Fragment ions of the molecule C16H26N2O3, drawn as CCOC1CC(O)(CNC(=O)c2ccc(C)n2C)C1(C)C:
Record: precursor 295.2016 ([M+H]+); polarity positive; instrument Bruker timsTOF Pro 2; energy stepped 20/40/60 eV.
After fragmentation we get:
94.066[56]
110.097[55]
122.061[999]
295.202[29]
